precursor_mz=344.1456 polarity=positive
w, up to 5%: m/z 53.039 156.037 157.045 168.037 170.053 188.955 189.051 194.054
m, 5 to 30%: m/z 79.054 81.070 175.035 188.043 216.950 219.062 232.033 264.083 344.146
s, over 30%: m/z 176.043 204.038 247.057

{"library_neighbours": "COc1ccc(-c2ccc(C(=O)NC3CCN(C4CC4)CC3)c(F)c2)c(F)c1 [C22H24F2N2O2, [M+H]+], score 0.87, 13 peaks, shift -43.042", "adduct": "[M+H-H2O]+", "formula": "C20H21F2NO3", "smiles": "COc1ccc(-c2ccc(C(=O)NCCC3(O)CCC3)c(F)c2)c(F)c1", "instrument": "Orbitrap ID-X, MSn scans merged into one pseudo-MS2", "collision_energy": "stepped or merged NCE 20/30/40/60"}
